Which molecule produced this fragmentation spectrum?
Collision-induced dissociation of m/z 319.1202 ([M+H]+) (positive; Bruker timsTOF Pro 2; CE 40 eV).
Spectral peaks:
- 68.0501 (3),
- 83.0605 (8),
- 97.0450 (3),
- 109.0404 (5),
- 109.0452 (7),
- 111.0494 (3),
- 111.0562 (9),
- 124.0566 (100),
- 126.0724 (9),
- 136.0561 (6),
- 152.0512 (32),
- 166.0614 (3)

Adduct [M+H]+ -> M = 319.1202 - 1.0073 = 318.1129 Da
Elemental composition C15H15FN4O3 (+0.3 ppm, RDBE 10), picked from 59 formulas within 10 ppm.
Subformula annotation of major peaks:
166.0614 C7H8N3O2+, loss of C8H8FNO
152.0512 C8H7FNO+, loss of C7H9N3O2
136.0561 C8H7FN+, loss of C7H9N3O3
126.0724 C7H9FN+, loss of C8H7N3O3
124.0566 C7H7FN+, loss of C8H9N3O3
109.0452 C7H6F+, loss of C8H10N4O3; fluorobenzyl
83.0605 C4H7N2+, loss of C11H9FN2O3
Here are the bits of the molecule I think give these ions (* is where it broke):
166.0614 *C(=O)NCc1nc(C2CC2)no1
152.0512 *C(=O)Nc1ccc(F)cc1C
126.0724 *Nc1ccc(F)cc1C
124.0566 *Nc1ccc(F)cc1C
Structure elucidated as c1cc(F)cc(C)c1NC(=O)C(=O)NCc1nc(C2CC2)no1; its formula is C15H15FN4O3.
